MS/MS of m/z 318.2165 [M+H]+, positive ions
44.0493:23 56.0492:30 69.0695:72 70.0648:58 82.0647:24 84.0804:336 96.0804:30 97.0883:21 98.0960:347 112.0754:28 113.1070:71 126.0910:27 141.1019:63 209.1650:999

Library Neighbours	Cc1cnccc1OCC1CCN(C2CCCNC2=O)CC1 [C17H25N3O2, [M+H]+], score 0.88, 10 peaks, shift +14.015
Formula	C18H27N3O2
Diagnostic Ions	84.0804 = tetrahydropyridinium (piperidine type)
Smiles	Cc1cccnc1OCC1CCN(C2CCCCNC2=O)CC1
Instrument	Orbitrap ID-X
Collision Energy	60% (normalized)
